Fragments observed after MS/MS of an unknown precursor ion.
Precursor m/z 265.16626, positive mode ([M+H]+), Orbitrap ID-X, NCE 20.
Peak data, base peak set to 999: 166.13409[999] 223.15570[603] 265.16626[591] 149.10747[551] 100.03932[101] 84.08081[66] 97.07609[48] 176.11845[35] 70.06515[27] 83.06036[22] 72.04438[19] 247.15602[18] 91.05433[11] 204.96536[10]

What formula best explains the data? C13H20N4O2
Proposed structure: CC(=O)NCC(=O)N1CCCCC1c1ccnn1C
